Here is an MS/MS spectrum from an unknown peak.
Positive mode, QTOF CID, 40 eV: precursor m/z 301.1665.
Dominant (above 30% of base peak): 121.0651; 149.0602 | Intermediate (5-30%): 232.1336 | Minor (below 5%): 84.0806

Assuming [M+H]+, what neutral mass results? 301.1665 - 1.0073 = 300.1592 Da.
Taking C16H20N4O2 from the 25 candidates at 10 ppm (+2.0 ppm error, RDBE 9).
How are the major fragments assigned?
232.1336 C14H18NO2+, loss of C2H3N3
149.0602 C9H9O2+, loss of C7H12N4
121.0651 C8H9O+, loss of C8H12N4O
Portions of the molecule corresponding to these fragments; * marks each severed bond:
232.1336 *C1CCCCN1Cc1ccc(C(=O)OC)cc1
149.0602 *Cc1ccc(C(=O)OC)cc1
121.0651 *Cc1ccc(C(*)=O)cc1
Pretty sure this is COC(=O)c1ccc(CN2CCCCC2c2nnc[nH]2)cc1 - formula checks out as C16H20N4O2.
Similar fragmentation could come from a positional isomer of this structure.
